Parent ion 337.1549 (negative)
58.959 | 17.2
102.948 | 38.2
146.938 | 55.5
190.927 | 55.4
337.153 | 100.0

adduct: [M+Cl]-
neutral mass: 302.1855
formula: C15H22N6O
instrument: Orbitrap ID-X
collision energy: merged NCE 15/20/60
